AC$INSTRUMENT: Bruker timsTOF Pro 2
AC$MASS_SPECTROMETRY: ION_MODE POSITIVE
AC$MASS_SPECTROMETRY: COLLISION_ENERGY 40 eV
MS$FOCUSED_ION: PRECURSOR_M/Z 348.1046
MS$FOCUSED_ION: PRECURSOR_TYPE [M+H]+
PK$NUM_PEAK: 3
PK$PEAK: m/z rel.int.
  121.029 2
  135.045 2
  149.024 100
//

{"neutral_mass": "347.0969", "formula": "C18H15F2NO4", "smiles": "O=C(c1cccc2c1OCO2)N1CC(O)CC1c1cc(F)ccc1F"}
